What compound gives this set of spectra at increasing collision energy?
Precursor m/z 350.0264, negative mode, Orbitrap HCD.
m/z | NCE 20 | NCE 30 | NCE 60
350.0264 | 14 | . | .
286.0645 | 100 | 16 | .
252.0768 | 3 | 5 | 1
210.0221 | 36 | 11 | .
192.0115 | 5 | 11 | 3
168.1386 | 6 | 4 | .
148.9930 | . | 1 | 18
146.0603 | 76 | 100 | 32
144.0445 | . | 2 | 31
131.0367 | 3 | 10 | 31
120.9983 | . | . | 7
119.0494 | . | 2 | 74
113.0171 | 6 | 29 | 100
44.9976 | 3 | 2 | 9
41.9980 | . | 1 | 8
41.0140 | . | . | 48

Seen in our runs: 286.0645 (C14H12N3O2S-) tops the low-energy scan, 113.0171 (C4H5N2S-) tops the high-energy scan.
Name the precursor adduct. [M-H]-
Give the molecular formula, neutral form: C14H13N3O4S2
What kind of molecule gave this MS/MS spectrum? Benzothiazines
Resolved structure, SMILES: O=S1(=O)c2ccccc2C(O)=C(C(=O)Nc2ncc(C)s2)N1C
Compound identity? meloxicam
